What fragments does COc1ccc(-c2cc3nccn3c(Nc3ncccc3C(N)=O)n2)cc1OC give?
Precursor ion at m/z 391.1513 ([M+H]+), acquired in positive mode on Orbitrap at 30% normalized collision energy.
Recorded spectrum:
m/z | 391.1526 | 374.1258 | 272.1038 | 238.0722 | 229.0976 | 149.0232 | 71.0853 | 57.0697
Abund | 18 | 58 | 8 | 5 | 7 | 100 | 18 | 16
